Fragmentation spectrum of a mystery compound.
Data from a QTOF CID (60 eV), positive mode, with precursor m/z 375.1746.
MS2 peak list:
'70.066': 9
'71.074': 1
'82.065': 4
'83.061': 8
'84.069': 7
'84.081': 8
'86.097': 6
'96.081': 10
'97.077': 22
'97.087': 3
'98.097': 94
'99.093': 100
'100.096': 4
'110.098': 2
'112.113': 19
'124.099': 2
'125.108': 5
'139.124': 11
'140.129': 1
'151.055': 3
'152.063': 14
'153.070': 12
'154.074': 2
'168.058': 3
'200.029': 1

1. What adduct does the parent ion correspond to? [M+H]+
2. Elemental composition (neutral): C20H26N2O3S
3. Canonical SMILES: CC(C)(O)CN1CCN(S(=O)(=O)c2ccccc2-c2ccccc2)CC1
